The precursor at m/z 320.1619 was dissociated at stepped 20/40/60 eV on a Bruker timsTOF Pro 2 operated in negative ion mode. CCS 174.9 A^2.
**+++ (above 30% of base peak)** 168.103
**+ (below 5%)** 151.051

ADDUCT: [M-H]-
CANDIDATE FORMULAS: C16H29ClFNS (-0.5 ppm), C16H23N3O4 (+1.0 ppm), C17H24FN3S (+5.2 ppm), C9H20FN9O3 (+5.8 ppm); 25 CHNOPSFCl formulas within 10 ppm
FORMULA: C16H23N3O4
SMILES: Cc1cc(NC(=O)CCN2C(C(=O)O)CC3CCCCC32)no1
